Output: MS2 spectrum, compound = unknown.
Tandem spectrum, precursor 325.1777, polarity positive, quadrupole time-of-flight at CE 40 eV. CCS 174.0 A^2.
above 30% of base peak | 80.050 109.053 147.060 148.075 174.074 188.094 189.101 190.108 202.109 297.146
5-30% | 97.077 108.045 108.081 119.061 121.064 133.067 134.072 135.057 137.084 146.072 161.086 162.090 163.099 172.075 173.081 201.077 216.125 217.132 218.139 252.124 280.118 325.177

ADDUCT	[M+H]+
FORMULA	C17H20N6O
NAME	6-(3,5-dimethyl-1H-pyrazol-1-yl)-N-[(2-ethoxypyridin-4-yl)methyl]pyrazin-2-amine
SMILES	CCOc1cc(CNc2cncc(-n3nc(C)cc3C)n2)ccn1
